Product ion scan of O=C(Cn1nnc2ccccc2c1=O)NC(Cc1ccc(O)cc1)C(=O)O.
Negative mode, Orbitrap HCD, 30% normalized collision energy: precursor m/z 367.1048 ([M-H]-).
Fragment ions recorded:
41.9980 22 CNO-
102.0341 24
119.0493 30 C8H7O-
132.0444 100 C8H6NO-
134.0601 77 C8H8NO-
160.0392 82
163.0389 28
180.0653 55
